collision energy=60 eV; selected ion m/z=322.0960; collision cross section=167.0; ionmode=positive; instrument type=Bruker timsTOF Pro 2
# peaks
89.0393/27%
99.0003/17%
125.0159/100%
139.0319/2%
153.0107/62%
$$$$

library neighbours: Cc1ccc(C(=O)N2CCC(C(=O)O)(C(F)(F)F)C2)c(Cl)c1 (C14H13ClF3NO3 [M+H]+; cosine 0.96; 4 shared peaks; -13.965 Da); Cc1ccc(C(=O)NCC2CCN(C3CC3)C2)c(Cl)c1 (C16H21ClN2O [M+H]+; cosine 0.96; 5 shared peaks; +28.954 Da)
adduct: [M+H]+
candidate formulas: C15H16ClN3O3 (+2.2 ppm), C15H16ClF4N (-6.3 ppm), C18H12FN3O2 (-8.2 ppm); 68 CHNOPSFCl formulas within 10 ppm
formula: C15H16ClN3O3
fragments: 153.0107 C8H6ClO+; 125.0159 C7H6Cl+; 89.0393 C7H5+
groups: amide, benzene ring, pyrazole, aryl chloride
smiles: O(c1cn[nH]c1)C1COCC1NC(=O)c1ccc(C)cc1Cl
